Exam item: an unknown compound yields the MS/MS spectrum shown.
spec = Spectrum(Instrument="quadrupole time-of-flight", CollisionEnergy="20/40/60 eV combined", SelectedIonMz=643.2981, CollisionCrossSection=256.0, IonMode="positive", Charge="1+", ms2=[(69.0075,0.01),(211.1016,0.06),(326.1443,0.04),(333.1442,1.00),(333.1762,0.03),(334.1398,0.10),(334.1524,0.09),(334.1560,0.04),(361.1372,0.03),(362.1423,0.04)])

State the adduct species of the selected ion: [2M+Na]+. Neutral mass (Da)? 310.1542. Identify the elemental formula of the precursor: C32H36N12NaO2+. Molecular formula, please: C16H18N6O. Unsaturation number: 11. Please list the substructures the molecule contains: urea; benzene ring; pyrazole. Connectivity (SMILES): Cc1ccccc1-c1cc(NC(=O)Nc2cnn(C)c2)n(C)n1.
